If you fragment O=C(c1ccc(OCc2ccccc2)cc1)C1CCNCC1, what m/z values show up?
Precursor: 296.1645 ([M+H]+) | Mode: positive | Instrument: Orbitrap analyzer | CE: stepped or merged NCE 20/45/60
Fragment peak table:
major [over 30%]: 91.0538,296.1645
moderate [5 to 30%]: 84.0803,112.0752,187.0989,205.1096,278.1542
minor [up to 5%]: 56.0492,80.0490,82.0647,85.0882,94.0647
